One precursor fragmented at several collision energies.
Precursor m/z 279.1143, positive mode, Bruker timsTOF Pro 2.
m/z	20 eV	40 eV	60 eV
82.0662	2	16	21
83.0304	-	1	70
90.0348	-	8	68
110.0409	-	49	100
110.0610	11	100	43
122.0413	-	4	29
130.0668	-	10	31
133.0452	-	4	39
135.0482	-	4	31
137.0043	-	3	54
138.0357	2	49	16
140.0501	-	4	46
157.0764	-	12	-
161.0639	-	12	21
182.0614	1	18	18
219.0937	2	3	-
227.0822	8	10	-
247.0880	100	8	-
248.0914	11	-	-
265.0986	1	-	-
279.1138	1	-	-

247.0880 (C13H12FN2O2+) rules the low-energy spectrum, and 110.0409 (C6H5FN+) rules the high-energy one.
1. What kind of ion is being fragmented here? [M+H]+
2. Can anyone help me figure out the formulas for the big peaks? 247.0880 C13H12FN2O2+; 182.0614 C9H9FNO2+; 140.0501 C7H7FNO+; 138.0357 C7H5FNO+; 137.0043 C7H2FO2+; 135.0482 C8H6FN+; 122.0413 C7H5FN+; 110.0409 C6H5FN+
3. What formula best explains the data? C14H15FN2O3
4. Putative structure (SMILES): COC(=O)c1ccc(F)c(NCc2c(C)noc2C)c1
5. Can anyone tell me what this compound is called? methyl 3-{[(3,5-dimethyl-1,2-oxazol-4-yl)methyl]amino}-4-fluorobenzoate
